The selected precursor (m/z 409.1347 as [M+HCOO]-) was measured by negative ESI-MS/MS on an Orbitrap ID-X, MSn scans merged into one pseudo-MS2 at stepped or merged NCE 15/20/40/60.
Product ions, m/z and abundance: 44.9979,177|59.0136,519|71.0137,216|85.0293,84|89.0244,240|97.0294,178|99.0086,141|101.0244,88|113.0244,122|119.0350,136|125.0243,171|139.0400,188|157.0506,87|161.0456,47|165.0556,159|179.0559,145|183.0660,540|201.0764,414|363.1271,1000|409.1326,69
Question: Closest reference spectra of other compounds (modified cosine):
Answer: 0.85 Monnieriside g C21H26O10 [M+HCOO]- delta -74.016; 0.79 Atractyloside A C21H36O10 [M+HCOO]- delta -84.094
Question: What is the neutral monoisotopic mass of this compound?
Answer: 364.1369
Question: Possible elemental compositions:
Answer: C15H24O10 (-1.2 ppm), C9H23ClF2N8OS (-2.0 ppm), C14H27F3O3S2 (+3.1 ppm), C14H22F2N4O3S (-4.3 ppm); 48 CHNOPSFCl formulas within 5 ppm
Question: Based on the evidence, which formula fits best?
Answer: C15H24O10
Question: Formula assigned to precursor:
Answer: C16H25O12-
Question: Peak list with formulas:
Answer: 201.0764 C9H13O5-; 183.0660 C9H11O4-; 139.0400 C7H7O3-; 97.0294 C5H5O2-; 89.0244 C3H5O3-; 71.0137 C3H3O2-; 59.0136 C2H3O2-; 44.9979 CHO2-
Question: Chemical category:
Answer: Terpene glycosides
Question: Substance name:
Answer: Harpagide
Question: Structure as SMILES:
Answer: CC1(O)CC(O)C2(O)C=COC(OC3OC(CO)C(O)C(O)C3O)C12
Question: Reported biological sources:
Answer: Scrophularia ningpoensis, Harpagophytum procumbens, Ajuga reptans, Ajuga decumbens and others
